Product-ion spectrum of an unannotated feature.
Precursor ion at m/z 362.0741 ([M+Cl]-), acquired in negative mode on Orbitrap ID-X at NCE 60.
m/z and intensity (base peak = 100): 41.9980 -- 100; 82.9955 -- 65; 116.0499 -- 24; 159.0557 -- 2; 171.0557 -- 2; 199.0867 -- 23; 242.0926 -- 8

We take [M+Cl]-, so the intact neutral weighs 362.0741 - 34.9694 = 327.1047 Da.
Candidates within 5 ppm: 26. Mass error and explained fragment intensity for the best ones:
C17H17N3O2S +1.7 ppm, 100%
C14H18FN3O3S -1.8 ppm, 97%
C9H21N5O4S2 +3.7 ppm, 89%
Given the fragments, C17H17N3O2S is the most plausible formula (+1.7 ppm; RDBE 11).
Here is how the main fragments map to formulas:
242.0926 C13H12N3O2-, loss of C4H5ClS
199.0867 C12H11N2O-, loss of C5H6ClNOS
116.0499 C8H6N-, loss of C9H11ClN2O2S
82.9955 C4H3S-, loss of C13H14ClN3O2
41.9980 CNO-, loss of C16H17ClN2OS; cyanate
Formula C17H17N3O2S - structure O=C(NCCCNC(=O)c1cccs1)c1cc2ccccc2[nH]1.
Based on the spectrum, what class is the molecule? Indoles and derivatives / Indolecarboxylic acids and derivatives
